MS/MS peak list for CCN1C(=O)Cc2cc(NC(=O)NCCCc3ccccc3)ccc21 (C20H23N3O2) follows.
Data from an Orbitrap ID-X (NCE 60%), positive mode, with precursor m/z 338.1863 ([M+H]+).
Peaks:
- Major: 91.054
- Moderate: 106.065 107.073 121.076 149.071 149.107 175.086 177.102
- Minor: 119.085 136.112 176.094
